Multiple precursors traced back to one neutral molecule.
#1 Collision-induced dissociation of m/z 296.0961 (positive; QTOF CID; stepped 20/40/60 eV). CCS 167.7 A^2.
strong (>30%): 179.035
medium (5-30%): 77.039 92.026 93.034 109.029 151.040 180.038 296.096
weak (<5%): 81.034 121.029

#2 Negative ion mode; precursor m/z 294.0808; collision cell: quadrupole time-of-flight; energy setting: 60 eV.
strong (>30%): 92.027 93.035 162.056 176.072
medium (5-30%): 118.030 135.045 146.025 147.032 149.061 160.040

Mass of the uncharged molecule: 295.0888 from 296.0961 as [M+H]+, 295.0881 from 294.0808 as [M-H]-.
Formula: C14H17NO4S
Fragments: from the [M+H]+ precursor, 179.035 C9H7O4+; 151.040 C8H7O3+; 93.034 C6H5O+; 92.026 C6H4O+; 77.039 C6H5+
Smiles: CC1CN(C(=O)c2cccc(OCC(=O)O)c2)CCS1
